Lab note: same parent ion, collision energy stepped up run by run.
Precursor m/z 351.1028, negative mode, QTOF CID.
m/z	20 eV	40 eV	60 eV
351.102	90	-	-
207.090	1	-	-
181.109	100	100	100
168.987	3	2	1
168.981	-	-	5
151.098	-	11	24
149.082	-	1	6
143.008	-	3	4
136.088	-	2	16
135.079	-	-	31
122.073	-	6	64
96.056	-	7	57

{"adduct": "[M-H]-", "fragments": "181.109 C8H13N4O-, 151.098 C7H11N4-, 136.088 C7H10N3-, 122.073 C6H8N3-, 96.056 C4H6N3-", "formula": "C16H18ClFN4O2", "smiles": "Cc1nnc(C2OCCC2CNC(=O)Cc2ccc(F)cc2Cl)[nH]1"}
